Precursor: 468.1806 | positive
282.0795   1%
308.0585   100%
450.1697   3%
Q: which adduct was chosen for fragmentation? [M+H]+
What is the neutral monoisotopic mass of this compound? 467.1724
Based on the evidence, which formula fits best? C24H26ClN5O3
Which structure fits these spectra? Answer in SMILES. O=C(CCCCCCNC(=O)c1cnc(N(c2ccccc2)c2ccccc2Cl)nc1)NO
Can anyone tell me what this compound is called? Citarinostat
MS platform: Orbitrap ID-X
Which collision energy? 30% (normalized)
